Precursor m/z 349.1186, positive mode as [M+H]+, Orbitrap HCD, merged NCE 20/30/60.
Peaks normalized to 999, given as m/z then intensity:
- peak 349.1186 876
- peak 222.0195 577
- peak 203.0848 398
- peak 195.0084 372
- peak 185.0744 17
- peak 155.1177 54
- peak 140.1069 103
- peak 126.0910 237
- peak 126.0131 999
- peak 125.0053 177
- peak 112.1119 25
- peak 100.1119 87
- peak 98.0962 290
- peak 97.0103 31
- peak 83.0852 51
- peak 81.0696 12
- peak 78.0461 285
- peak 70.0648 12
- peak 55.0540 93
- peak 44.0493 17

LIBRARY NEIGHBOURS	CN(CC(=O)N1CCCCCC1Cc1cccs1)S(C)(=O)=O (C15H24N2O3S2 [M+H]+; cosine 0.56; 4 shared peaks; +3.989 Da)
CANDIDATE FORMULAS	C15H19F3N2O2S (-1.8 ppm), C10H25N2O7PS (-2.0 ppm), C19H21ClO4 (-4.3 ppm); 46 CHNOPSFCl formulas within 5 ppm
FORMULA	C15H19F3N2O2S
FRAGMENTS	222.0195 C8H7F3NOS+; 203.0848 C8H15N2O2S+; 98.0962 C6H12N+
SMILES	O=C(CN=S(=O)(c1ccccc1)C(F)(F)F)N1CCCCCC1
